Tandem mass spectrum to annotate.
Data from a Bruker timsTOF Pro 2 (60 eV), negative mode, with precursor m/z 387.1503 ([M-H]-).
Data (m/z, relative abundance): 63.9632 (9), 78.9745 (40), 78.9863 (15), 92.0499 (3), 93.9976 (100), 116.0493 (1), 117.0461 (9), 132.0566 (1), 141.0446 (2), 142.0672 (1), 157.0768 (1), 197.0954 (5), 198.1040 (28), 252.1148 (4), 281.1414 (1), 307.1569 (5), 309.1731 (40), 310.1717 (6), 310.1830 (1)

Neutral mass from [M-H]-: 387.1503 + 1.0073 = 388.1576 Da.
Got 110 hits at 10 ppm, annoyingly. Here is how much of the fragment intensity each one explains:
C19H24N4O3S +1.7 ppm, 100%
C17H29N2O4PS -2.5 ppm, 100%
C18H29ClN2O3S -3.0 ppm, 100%
Fragment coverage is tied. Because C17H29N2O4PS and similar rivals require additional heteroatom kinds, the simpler C19H24N4O3S is chosen (+1.7 ppm; RDBE 10).
Annotated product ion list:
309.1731 C18H21N4O-, loss of CH2O2S
307.1569 C18H19N4O-, loss of CH4O2S
252.1148 C15H14N3O-, loss of C4H9NO2S
198.1040 C12H12N3-, loss of C7H11NO3S
93.9976 CH4NO2S-, loss of C18H19N3O
78.9863 CH3O2S-, loss of C18H20N4O
78.9745 HNO2S-, loss of C19H22N3O
63.9632 O2S-, loss of C19H23N4O
Fragment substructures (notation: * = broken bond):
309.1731 *N1CCC(C(=O)Nc2c3c(nn2-c2ccccc2)CCC3)CC1
307.1569 *N1CCC(C(=O)Nc2c3c(nn2-c2ccccc2)CCC3)CC1
198.1040 *Nc1c2c(nn1-c1ccccc1)CCC2
93.9976 *N(*)S(C)(=O)=O
Formula C19H24N4O3S - structure CS(=O)(=O)N1CCC(C(=O)Nc2c3c(nn2-c2ccccc2)CCC3)CC1.
